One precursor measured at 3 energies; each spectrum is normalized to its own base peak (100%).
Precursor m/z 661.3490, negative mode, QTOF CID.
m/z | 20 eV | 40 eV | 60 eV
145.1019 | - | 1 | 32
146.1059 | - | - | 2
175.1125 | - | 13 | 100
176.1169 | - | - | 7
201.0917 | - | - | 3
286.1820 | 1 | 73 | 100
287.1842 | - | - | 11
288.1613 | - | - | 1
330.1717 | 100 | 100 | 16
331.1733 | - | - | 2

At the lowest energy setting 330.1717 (C19H24NO4-) is the base peak; at the highest, 286.1820 (C18H24NO2-) is.
- What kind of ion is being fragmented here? [2M-H]-
- Formula: C19H25NO4
- Resolved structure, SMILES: Cc1ccccc1C1(C(=O)N2CCCC2CC(=O)O)CCOCC1
